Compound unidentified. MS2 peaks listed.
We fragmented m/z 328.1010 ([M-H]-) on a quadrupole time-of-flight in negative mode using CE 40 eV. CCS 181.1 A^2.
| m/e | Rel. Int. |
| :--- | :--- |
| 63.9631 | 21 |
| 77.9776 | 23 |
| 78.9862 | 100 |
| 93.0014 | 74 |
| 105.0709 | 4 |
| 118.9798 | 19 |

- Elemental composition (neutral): C18H19NO3S
- SMILES: CS(=O)(=O)CC(=O)N1Cc2ccccc2CC1c1ccccc1
